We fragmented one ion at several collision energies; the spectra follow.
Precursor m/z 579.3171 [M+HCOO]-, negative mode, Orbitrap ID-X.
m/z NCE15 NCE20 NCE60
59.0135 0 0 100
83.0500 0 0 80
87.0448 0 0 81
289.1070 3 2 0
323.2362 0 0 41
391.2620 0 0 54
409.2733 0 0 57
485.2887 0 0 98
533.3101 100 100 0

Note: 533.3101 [C30H45O8-] is the top peak at low CE, replaced by 59.0135 [C2H3O2-] once the energy is high.
Q: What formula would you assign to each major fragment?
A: 533.3101 C30H45O8-; 485.2887 C29H41O6-; 409.2733 C27H37O3-; 391.2620 C27H35O2-; 323.2362 C23H31O-; 87.0448 C4H7O2-; 83.0500 C5H7O-; 59.0135 C2H3O2-
Q: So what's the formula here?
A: C30H46O8
Q: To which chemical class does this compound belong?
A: Lipids and lipid-like molecules > Prenol lipids > Sesterterpenoids
Q: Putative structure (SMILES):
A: CC1(CO)CC(O)C2(C(=O)O)CCC34CC3(C=CC3C5(C)C(O)C(O)C(O)C(C)(CO)C5CCC34C)C2C1
